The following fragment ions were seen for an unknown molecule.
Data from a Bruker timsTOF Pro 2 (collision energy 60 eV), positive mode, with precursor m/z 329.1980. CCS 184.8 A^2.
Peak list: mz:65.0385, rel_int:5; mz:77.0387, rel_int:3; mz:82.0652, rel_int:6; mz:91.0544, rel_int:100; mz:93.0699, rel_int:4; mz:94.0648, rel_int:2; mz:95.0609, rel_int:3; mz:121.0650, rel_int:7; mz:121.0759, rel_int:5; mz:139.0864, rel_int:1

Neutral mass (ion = [M+H]+): 329.1980 - 1.0073 = 328.1907 Da.
With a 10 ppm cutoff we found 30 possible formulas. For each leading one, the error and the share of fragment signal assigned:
C11H24N10S +0.3 ppm, 100%
C18H24N4O2 +2.4 ppm, 100%
C13H25ClN8 +5.0 ppm, 100%
C13H22F2N8 -8.6 ppm, 100%
The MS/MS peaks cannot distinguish C18H24N4O2 from C11H24N10S. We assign C18H24N4O2 (+2.4 ppm error, RDBE 9).
Main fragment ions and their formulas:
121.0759 C7H9N2+, loss of C11H16N2O2
121.0650 C8H9O+, loss of C10H16N4O
93.0699 C7H9+, loss of C11H16N4O2
91.0544 C7H7+, loss of C11H18N4O2; benzyl/tropylium
82.0652 C5H8N+, loss of C13H17N3O2
65.0385 C5H5+, loss of C13H20N4O2
Solution: N-[(2-methoxyphenyl)methyl]-2-[3-(4-methyl-1H-pyrazol-1-yl)azetidin-1-yl]propanamide (C18H24N4O2), SMILES COc1ccccc1CNC(=O)C(C)N1CC(n2cc(C)cn2)C1.
